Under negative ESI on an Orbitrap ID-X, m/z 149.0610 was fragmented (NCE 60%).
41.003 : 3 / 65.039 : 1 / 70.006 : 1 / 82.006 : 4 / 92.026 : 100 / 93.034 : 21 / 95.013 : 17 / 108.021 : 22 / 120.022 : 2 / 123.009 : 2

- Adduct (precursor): [M-H]-
- So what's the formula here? C9H10O2
- Which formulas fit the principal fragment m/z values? 93.034 C6H5O-, 92.026 C6H4O-
- What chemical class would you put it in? Carbonyl compounds
- Compound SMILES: CCC(=O)c1ccc(O)cc1
- What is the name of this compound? 4'-Hydroxypropiophenone
